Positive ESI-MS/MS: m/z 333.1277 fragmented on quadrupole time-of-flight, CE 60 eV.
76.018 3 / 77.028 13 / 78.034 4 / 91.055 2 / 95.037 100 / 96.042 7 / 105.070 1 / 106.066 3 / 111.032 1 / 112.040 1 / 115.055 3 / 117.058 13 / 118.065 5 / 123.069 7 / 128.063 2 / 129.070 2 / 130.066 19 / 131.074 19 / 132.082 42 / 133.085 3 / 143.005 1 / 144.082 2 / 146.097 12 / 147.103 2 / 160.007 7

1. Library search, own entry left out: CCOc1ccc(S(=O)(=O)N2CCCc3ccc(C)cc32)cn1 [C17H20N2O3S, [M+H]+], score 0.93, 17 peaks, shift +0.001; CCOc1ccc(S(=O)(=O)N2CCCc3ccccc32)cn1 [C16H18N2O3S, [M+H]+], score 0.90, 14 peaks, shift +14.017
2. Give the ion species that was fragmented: [M+H]+
3. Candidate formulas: C12H23F3N2OS2 (+0.1 ppm), C17H20N2O3S (+2.9 ppm), C9H24N4O5S2 (+4.9 ppm), C13H24Cl2F2N2O (-8.9 ppm), C16H19F3O4 (-9.4 ppm); 72 CHNOPSFCl formulas within 10 ppm
4. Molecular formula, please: C17H20N2O3S
5. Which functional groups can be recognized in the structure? aniline nitrogen; sulfonamide; benzene ring; pyridine
6. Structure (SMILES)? CCOc1ccc(S(=O)(=O)N2CCC(C)c3ccccc32)cn1
7. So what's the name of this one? 1-[(6-ethoxypyridin-3-yl)sulfonyl]-4-methyl-1,2,3,4-tetrahydroquinoline
